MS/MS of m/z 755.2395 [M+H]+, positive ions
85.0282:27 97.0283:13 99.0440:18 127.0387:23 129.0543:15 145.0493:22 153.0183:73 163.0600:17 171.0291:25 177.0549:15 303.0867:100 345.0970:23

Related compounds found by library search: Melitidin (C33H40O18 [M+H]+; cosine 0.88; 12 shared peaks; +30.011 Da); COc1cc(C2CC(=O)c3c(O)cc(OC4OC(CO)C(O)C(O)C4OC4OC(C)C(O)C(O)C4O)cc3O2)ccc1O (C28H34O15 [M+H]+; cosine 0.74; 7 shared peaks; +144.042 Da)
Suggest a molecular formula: C34H42O19
Assigned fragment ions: 303.0867 C16H15O6+, 153.0183 C7H5O4+, 85.0282 C4H5O2+
Calculate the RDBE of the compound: 14
Resolved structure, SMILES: C1(O)C(COC(=O)CC(C)(O)CC(=O)O)OC(Oc2cc(O)c3c(c2)OC(c2ccc(O)c(OC)c2)CC3=O)C(OC2OC(C)C(O)C(O)C2O)C1O
MS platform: Orbitrap ID-X
Which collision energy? stepped or merged NCE 15/20/60
